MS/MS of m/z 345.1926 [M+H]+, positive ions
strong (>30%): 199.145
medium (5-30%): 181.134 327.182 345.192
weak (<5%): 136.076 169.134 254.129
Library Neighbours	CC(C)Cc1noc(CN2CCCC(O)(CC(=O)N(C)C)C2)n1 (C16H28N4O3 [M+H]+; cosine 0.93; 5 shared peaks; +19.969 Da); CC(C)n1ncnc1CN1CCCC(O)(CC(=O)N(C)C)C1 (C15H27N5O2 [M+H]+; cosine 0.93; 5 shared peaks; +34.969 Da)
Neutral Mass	344.1848
Formula	C18H24N4O3
Fragments	327.182 C18H23N4O2+; 199.145 C10H19N2O2+; 181.134 C10H17N2O+
Neutral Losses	H2O (water) to 327.182
Smiles	CN(C)C(=O)CC1(O)CCCN(Cc2nc(-c3ccccc3)no2)C1
Name	2-{3-hydroxy-1-[(3-phenyl-1,2,4-oxadiazol-5-yl)methyl]piperidin-3-yl}-N,N-dimethylacetamide
Instrument	Bruker timsTOF Pro 2
Collision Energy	20 eV
Ccs	185.2
